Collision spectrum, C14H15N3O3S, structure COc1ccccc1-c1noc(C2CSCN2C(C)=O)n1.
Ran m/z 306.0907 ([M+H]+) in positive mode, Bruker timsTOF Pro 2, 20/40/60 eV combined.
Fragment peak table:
Tall (> 30 %): 88.022	130.033 | Medium (5–30 %): 264.081	158.028 | Short (≤ 5 %): 149.072
